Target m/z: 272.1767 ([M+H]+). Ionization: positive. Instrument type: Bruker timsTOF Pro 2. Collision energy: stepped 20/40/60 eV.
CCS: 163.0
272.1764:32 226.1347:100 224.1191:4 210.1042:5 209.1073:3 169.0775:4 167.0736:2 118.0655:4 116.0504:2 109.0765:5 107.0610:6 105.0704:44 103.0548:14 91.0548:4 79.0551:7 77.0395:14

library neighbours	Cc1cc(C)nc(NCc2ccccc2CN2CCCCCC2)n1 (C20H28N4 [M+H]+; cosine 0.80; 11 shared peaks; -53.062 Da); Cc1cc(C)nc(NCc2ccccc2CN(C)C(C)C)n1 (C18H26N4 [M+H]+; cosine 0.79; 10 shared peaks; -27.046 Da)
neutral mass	271.1685
candidate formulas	C13H22FN3O2 (-0.7 ppm), C16H21N3O (+3.5 ppm), C13H25N3OS (-8.9 ppm), C9H18FN9 (+9.2 ppm); 9 CHNOPSFCl formulas within 10 ppm
formula	C16H21N3O
fragments	226.1347 C14H16N3+, 210.1042 C13H12N3+, 109.0765 C6H9N2+, 107.0610 C6H7N2+, 105.0704 C8H9+, 103.0548 C8H7+, 79.0551 C6H7+, 77.0395 C6H5+
smiles	c1(NCc2ccccc2COCC)cc(C)c(C)nn1
